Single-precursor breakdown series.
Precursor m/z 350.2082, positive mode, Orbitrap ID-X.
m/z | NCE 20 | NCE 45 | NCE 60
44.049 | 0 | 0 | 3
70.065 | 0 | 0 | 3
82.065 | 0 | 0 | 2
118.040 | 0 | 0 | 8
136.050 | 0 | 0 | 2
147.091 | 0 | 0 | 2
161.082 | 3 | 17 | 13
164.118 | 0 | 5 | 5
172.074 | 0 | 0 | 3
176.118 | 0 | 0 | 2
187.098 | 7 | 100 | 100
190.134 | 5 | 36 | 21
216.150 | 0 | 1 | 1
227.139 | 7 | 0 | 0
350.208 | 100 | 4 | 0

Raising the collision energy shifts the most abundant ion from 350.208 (C19H24N7+) to 187.098 (C10H11N4+).
adduct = [M+H]+
fragments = 190.134 C11H16N3+, 187.098 C10H11N4+, 161.082 C8H9N4+
formula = C19H23N7
smiles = Cc1nc(C2CC2)nc(N2CCN(c3ncnc4[nH]ccc34)CC2)c1C
